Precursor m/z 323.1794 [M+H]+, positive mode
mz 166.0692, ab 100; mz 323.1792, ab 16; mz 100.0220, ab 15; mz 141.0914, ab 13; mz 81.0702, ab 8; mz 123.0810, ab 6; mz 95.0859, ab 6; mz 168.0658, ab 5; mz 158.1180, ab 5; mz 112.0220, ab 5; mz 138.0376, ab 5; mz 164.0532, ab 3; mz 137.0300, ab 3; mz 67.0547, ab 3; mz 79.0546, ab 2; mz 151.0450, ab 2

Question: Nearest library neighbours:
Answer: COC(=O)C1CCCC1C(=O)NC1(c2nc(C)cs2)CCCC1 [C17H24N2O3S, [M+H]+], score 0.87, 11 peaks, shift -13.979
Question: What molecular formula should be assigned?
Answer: C17H26N2O2S
Question: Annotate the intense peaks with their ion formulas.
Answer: 166.0692 C9H12NS+, 141.0914 C8H13O2+, 100.0220 C4H6NS+
Question: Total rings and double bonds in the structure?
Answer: 6
Question: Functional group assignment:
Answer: amide, thiazole
Question: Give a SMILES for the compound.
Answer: Cc1csc(C2(NC(=O)CCC3CCC(C)O3)CCCC2)n1
Question: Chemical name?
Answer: N-[1-(4-methyl-1,3-thiazol-2-yl)cyclopentyl]-3-(5-methyloxolan-2-yl)propanamide
Question: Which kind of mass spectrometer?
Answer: Bruker timsTOF Pro 2
Question: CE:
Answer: stepped 20/40/60 eV
Question: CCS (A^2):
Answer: 174.1
